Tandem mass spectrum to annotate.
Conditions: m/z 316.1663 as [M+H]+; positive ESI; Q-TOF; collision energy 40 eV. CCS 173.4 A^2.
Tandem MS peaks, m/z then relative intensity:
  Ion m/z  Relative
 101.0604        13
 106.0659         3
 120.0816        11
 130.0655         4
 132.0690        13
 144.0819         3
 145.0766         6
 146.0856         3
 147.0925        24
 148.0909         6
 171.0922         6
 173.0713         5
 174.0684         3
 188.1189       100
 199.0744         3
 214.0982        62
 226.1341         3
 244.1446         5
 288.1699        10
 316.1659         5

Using [M+H]+, the arithmetic 316.1663 - 1.0073 gives 315.1590 Da for M.
34 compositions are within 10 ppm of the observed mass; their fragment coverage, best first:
C17H21N3O3 +2.3 ppm, 100%
C11H22N7O2P +5.6 ppm, 97%
C10H18FN9O2 +7.2 ppm, 97%
C15H18FN7 -5.5 ppm, 89%
Assigned: C17H21N3O3; ppm error +2.3; rings + double bonds 9.
Going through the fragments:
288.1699 C16H22N3O2+, loss of carbon monoxide (CO)
214.0982 C12H12N3O+, loss of C5H10O2
188.1189 C11H14N3+, loss of C6H8O3
171.0922 C11H11N2+, loss of C6H11NO3
101.0604 C5H9O2+, loss of C12H13N3O
ID: Cc1cc(NC(=O)C2OCCOC2C)n(-c2ccccc2C)n1  FORMULA: C17H21N3O3
